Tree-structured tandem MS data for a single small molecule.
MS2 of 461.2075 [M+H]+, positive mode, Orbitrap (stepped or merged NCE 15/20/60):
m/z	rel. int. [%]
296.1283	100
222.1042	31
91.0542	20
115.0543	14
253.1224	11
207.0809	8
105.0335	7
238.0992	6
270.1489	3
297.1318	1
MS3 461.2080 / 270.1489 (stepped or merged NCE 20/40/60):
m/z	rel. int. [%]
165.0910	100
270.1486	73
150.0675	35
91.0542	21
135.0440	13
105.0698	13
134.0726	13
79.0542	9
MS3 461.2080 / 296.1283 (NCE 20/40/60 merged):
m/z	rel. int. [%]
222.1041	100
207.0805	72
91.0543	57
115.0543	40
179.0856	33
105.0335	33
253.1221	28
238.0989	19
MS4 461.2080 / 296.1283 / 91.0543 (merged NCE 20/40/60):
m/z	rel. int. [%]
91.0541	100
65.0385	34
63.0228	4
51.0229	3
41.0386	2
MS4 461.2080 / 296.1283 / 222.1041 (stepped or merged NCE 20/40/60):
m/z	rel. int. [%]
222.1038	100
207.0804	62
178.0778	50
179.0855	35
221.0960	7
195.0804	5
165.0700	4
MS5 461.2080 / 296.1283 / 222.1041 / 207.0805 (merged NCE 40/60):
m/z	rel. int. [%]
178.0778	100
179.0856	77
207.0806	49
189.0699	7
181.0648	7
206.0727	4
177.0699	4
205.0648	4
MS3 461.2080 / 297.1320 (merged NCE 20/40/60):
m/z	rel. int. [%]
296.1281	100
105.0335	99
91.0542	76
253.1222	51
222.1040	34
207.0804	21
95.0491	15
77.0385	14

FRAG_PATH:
C27H29N2O5+, minus C10H9NO3 gives C17H20NO2+
C27H29N2O5+, minus C9H11NO2 gives C18H18NO3+, minus C11H11NO3 gives C7H7+
C27H29N2O5+, minus C9H11NO2 gives C18H18NO3+, minus C2H4NO2 gives C16H14O+, minus CH3 gives C15H11O+
FORMULA: C27H28N2O5
SMILES: C(c1ccccc1)C(NC(=O)N1CCc2cc(OC)c(OC)cc2C1c1ccccc1)C(=O)O
